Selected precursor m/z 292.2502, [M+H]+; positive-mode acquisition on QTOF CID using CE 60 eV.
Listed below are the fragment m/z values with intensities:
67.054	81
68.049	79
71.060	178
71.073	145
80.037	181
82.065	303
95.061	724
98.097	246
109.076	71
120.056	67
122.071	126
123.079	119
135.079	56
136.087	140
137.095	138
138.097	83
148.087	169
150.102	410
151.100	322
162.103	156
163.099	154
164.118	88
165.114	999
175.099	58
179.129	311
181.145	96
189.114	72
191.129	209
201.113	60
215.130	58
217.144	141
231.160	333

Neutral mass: 291.2423. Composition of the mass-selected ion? C16H30N5+. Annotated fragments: 231.160 C13H19N4+; 165.114 C8H13N4+; 150.102 C8H12N3+. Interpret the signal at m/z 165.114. C8H13N4+. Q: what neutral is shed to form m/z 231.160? C3H11N. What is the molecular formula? C16H29N5. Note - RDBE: 5. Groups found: tertiary amine; aniline nitrogen; pyrimidine. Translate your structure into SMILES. CC(C)c1cc(NCC(C2CC2)N(C)C)nc(N(C)C)n1.
